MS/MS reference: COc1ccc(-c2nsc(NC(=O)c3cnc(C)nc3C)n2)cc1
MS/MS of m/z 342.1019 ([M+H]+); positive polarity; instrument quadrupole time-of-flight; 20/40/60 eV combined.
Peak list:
Strong [>30%]:
135.0559, 342.1024
Medium [5-30%]:
94.0296, 107.0611, 133.0534, 166.0334, 208.0545, 209.0507
CCS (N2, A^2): 186.0
